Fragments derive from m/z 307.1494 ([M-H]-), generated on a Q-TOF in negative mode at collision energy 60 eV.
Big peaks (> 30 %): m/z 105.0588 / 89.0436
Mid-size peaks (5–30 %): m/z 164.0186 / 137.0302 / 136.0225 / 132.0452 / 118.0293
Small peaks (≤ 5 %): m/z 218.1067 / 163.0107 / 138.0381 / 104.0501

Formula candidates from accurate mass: C16H24N2O2S (+2.7 ppm), C15H29ClO2S (-3.3 ppm), C13H23ClF2N4 (-4.1 ppm), C14H26FO4P (+4.6 ppm), C9H21FN8OS (+7.7 ppm); 27 CHNOPSFCl formulas within 10 ppm. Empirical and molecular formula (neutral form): C16H24N2O2S. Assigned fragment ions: 218.1067 C12H14N2O2-, 164.0186 C8H6NOS-, 137.0302 C7H7NS-, 136.0225 C7H6NS-, 132.0452 C8H6NO-, 118.0293 C7H4NO-, 105.0588 C7H7N-, 89.0436 C4H9S-. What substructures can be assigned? amide, secondary amine, thioether, benzene ring, morpholine. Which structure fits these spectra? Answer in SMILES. CC(C)(C)SCc1cccc(NC(=O)C2COCCN2)c1.
